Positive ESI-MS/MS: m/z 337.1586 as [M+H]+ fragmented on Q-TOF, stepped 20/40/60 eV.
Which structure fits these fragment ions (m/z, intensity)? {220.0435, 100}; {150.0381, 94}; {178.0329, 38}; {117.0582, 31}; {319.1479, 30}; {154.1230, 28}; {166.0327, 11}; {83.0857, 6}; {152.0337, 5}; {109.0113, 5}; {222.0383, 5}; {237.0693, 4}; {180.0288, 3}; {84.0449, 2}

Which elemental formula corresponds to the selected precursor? C17H25N2O3S+. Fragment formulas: 220.0435 C11H10NO2S+; 178.0329 C9H8NOS+; 150.0381 C8H8NS+. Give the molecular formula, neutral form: C17H24N2O3S. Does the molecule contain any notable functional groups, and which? amide, lactam, alcohol, thioether, benzene ring. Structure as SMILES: CC(C)C(C)(O)CNC(=O)CCN1C(=O)CSc2ccccc21.
